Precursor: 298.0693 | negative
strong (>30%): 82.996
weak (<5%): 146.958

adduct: [M-H]-
neutral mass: 299.0762
candidate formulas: C12H17N3O2S2 (+1.2 ppm), C10H14N5O4P (-5.9 ppm), C10H16F3N3S2 (+9.4 ppm); 46 CHNOPSFCl formulas within 10 ppm
formula: C12H17N3O2S2
precursor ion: C12H16N3O2S2-
smiles: CC(C)(C)Cc1cc(NS(=O)(=O)c2cccs2)n[nH]1
instrument: Bruker timsTOF Pro 2
collision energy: 60 eV
ccs: 168.8
